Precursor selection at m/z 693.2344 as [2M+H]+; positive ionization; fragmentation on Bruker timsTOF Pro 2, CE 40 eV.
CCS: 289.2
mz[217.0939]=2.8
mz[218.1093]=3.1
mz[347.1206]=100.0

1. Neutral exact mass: 346.1129
2. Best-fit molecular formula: C18H16F2N2O3
3. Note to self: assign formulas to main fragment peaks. 347.1206 C18H17F2N2O3+
